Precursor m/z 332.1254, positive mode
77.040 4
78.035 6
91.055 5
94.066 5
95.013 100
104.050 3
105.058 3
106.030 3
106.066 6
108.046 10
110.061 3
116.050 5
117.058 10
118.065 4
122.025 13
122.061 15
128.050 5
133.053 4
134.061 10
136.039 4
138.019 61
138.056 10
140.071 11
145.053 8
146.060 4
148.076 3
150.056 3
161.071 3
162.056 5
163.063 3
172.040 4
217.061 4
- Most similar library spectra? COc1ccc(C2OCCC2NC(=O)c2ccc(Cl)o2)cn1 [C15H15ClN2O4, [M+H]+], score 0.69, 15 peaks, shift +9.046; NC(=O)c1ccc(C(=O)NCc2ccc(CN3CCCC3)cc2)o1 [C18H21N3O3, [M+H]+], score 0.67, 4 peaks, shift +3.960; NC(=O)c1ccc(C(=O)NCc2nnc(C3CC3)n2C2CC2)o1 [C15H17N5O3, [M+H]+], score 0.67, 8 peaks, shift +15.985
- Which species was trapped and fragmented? [M+H]+
- What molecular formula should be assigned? C16H17N3O5
- What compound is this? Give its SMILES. COc1ccc(C2OCCC2NC(=O)c2ccc(C(N)=O)o2)cn1
- MS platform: Bruker timsTOF Pro 2
- Energy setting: 60 eV
